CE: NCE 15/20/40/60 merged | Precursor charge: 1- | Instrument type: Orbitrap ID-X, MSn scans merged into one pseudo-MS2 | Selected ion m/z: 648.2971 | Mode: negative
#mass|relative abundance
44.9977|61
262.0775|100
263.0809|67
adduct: [M+HCOO]-
formula: C40H37N5O
class: Organoheterocyclic compounds > Benzimidazoles > Phenylbenzimidazoles
name: Deltarasin
smiles: c1ccc(Cn2c(-c3ccc(OCC(C4CCNCC4)n4c(-c5ccccc5)nc5ccccc54)cc3)nc3ccccc32)cc1
